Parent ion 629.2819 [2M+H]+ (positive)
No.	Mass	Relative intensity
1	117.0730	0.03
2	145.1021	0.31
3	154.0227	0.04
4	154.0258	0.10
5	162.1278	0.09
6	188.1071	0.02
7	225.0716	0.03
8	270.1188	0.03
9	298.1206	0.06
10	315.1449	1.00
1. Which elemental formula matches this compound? C16H18N4O3
2. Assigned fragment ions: 315.1449 C16H19N4O3+; 154.0258 C5H4N3O3+; 145.1021 C11H13+
3. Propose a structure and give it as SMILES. CCC1c2ccccc2CCN1C(=O)c1[nH]c(=O)[nH]c(=O)c1N
4. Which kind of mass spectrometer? Bruker timsTOF Pro 2
5. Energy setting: 20/40/60 eV combined
6. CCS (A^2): 256.9
